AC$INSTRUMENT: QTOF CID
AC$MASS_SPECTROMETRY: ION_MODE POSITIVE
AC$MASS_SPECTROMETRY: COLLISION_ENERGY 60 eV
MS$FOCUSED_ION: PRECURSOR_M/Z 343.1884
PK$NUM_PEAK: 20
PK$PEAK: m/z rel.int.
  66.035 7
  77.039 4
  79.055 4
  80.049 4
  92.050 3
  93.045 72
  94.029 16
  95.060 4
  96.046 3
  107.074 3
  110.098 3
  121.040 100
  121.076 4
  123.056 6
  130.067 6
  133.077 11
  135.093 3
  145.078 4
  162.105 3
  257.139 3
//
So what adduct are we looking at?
[M+H]+
Anyone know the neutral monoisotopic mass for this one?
342.1804
Composition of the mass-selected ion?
C17H23N6O2+
Lost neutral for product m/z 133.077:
C9H14N4O2
Molecular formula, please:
C17H22N6O2
Equivalents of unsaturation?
10
Putative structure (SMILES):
COCc1n[nH]c(C2CN(C(=O)c3cncnc3C)CC2C2CC2)n1
